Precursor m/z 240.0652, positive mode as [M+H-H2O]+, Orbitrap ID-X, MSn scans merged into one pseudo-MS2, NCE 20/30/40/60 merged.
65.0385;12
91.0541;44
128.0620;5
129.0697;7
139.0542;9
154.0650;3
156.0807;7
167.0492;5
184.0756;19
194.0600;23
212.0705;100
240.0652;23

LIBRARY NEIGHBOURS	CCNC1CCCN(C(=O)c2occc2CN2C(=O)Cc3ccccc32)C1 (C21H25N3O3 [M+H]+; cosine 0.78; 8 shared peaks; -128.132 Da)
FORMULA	C14H11NO4
NEUTRAL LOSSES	CO (carbon monoxide) to 212.0705; CH2O2 (formic acid (or H2O + CO)) to 194.0600
DIAGNOSTIC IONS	91.0541 = benzyl/tropylium
NAME	3-[(2-oxo-2,3-dihydro-1H-indol-1-yl)methyl]furan-2-carboxylic acid
SMILES	O=C(O)c1occc1CN1C(=O)Cc2ccccc21
